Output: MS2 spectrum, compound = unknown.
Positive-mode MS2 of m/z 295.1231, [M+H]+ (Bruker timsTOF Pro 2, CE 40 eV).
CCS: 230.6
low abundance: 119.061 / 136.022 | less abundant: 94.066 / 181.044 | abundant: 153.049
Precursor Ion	C13H19N4O2S+
Fragments	181.044 C8H9N2OS+; 153.049 C7H9N2S+; 94.066 C6H8N+
Formula	C13H18N4O2S
Groups	amide; thioether; pyrrolidine; pyrimidine
Smiles	Cc1cc(C)nc(SCC(=O)N2CCCC2C(N)=O)n1
Name	1-{2-[(4,6-dimethylpyrimidin-2-yl)sulfanyl]acetyl}pyrrolidine-2-carboxamide
